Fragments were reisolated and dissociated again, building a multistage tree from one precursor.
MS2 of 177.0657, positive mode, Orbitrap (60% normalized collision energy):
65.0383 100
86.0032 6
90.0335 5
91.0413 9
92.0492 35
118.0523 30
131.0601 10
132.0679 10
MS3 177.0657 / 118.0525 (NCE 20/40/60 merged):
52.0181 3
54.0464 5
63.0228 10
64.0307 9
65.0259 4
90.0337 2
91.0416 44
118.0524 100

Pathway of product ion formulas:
C9H9N2O2+, minus C2H3O2 gives C7H6N2+
Question: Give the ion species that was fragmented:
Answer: [M+H]+
Question: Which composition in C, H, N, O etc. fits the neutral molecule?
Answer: C9H8N2O2
Question: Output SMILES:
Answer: Cn1nc2ccccc2c1C(=O)O
Question: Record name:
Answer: 2-Methyl-2H-indazole-3-carboxylic acid
